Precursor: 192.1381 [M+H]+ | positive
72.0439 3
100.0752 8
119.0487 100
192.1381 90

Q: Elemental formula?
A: C12H17NO
Q: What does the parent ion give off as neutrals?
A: C4H11N (diethylamine) to 119.0487
Q: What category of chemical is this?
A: Benzenoids > Benzene and substituted derivatives > Toluenes
Q: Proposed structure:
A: CCN(CC)C(=O)c1cccc(C)c1
Q: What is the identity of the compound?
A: Diethyltoluamide
Q: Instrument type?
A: Orbitrap ID-X
Q: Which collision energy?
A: NCE 20%
